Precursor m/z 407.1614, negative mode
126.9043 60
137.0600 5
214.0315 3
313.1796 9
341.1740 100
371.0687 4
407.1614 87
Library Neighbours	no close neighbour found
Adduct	[M+Cl]-
Neutral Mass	372.1937
Candidate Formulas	C26H28S (+2.2 ppm), C14H29FN2O8 (+3.2 ppm), C18H32N2O2S2 (+4.0 ppm), C22H28O5 (-4.5 ppm); 32 CHNOPSFCl formulas within 5 ppm
Formula	C22H28O5
Fragments	341.1740 C21H25O4-, 313.1796 C20H25O3-, 137.0600 C8H9O2-
Class	Lipids and lipid-like molecules > Steroids and steroid derivatives > Hydroxysteroids
Name	meprednisone
Smiles	CC1CC2C3CCC4=CC(=O)C=CC4(C)C3C(=O)CC2(C)C1(O)C(=O)CO
Instrument	Orbitrap ID-X
Collision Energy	NCE 20
